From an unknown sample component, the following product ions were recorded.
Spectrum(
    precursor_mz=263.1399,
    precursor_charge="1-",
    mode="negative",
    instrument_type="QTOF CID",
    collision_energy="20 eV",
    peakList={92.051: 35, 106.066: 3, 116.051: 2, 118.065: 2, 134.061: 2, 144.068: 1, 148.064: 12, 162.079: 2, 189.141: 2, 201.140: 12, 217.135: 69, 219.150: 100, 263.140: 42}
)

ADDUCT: [M-H]-
FORMULA: C14H20N2O3
NAME: 2-[N-(2,2-dimethylpropyl)-1-(6-methylpyridin-3-yl)formamido]acetic acid
SMILES: Cc1ccc(C(=O)N(CC(=O)O)CC(C)(C)C)cn1
